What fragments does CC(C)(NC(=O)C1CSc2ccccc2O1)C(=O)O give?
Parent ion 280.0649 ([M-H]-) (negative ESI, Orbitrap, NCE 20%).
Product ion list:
strong (>30%): 102.0557 125.0063 280.0640
medium (5-30%): 154.0505
weak (<5%): 87.0084 123.9986
